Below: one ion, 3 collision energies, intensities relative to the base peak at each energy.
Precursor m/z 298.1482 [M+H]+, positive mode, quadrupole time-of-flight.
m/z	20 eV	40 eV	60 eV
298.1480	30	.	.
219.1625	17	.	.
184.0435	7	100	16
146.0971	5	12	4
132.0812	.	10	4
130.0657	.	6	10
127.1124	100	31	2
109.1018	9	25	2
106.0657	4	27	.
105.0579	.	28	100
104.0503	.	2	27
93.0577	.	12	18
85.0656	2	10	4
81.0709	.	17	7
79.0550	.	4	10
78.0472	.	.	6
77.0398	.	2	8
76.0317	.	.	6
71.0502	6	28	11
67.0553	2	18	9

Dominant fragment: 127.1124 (C8H15O+) at low energy, 105.0579 (C7H7N+) at high energy.
Question: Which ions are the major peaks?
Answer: 219.1625 C14H21NO+; 184.0435 C8H10NO2S+; 146.0971 C10H12N+; 127.1124 C8H15O+; 109.1018 C8H13+; 106.0657 C7H8N+; 105.0579 C7H7N+; 104.0503 C7H6N+
Question: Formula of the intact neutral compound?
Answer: C15H23NO3S
Question: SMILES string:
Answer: CS(=O)(=O)c1ccc(NCCCC2CCCCO2)cc1
